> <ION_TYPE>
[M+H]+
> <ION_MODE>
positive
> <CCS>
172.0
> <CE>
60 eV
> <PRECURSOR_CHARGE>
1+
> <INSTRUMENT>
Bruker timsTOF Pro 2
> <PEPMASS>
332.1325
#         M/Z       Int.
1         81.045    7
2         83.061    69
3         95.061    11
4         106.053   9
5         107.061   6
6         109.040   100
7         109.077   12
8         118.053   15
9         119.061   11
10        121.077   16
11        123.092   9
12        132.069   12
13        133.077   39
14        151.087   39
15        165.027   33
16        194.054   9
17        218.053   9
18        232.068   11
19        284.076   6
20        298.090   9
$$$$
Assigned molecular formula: C16H15F2N5O
Precursor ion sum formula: C16H16F2N5O+
What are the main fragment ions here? 133.077 C8H9N2+; 109.040 C5H5N2O+; 83.061 C4H7N2+
Putative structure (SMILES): c1cnc(C2OCCC2Nc2ncnc3cc(F)c(F)cc23)n1C
